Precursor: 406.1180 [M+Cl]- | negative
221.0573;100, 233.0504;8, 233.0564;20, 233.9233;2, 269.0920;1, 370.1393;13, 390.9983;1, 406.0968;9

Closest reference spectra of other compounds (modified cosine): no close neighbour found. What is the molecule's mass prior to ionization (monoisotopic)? 371.1481. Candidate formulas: C19H21N3O5 (+1.3 ppm), C16H28ClF2NO2S (-3.1 ppm), C11H22FN5O8 (+9.0 ppm); 83 CHNOPSFCl formulas within 10 ppm. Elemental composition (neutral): C19H21N3O5. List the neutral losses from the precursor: ClH (hydrogen chloride) to 370.1393. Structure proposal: COc1ccc(C)cc1N1CC(C(=O)NCc2ccc(C(N)=O)o2)CC1=O. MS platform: Bruker timsTOF Pro 2. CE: 20/40/60 eV combined. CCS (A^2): 263.7.
